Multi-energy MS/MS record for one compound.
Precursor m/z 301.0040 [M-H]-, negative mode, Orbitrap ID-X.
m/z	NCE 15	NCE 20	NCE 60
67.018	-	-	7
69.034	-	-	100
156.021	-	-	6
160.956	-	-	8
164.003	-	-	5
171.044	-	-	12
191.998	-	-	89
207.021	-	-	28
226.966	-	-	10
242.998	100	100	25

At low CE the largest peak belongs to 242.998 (C11H9Cl2O2-); by high CE, 69.034 (C4H5O-) is largest.
Formula	C13H12Cl2O4
Class	Benzene and substituted derivatives / Phenoxyacetic acid derivatives
Smiles	C=C(CC)C(=O)c1ccc(OCC(=O)O)c(Cl)c1Cl
Name	Ethacrynic acid
